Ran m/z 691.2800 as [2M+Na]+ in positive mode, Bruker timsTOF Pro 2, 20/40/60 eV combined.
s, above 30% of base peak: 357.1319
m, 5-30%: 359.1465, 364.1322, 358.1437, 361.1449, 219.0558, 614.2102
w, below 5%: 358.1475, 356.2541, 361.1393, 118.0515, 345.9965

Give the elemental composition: C16H22N4O2S
Compute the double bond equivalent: 8
